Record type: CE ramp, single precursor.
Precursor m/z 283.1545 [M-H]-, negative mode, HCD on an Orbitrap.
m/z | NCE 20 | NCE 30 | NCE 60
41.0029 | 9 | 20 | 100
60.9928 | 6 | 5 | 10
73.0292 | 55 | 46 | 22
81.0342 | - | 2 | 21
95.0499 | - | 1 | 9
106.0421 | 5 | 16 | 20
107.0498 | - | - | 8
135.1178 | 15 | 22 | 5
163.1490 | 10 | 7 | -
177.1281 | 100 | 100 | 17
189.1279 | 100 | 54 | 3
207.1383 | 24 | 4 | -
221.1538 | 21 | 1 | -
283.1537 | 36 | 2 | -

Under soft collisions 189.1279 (C13H17O-) leads; under hard collisions 41.0029 (C2HO-) leads.
FRAGMENTS: 221.1538 C14H21O2-; 207.1383 C13H19O2-; 189.1279 C13H17O-; 177.1281 C12H17O-; 135.1178 C10H15-; 106.0421 C7H6O-; 81.0342 C5H5O-; 73.0292 C3H5O2-
FORMULA: C15H24O5
SMILES: OC(=O)C(CO)C(C=CC=CCCC)CCC(=O)OC
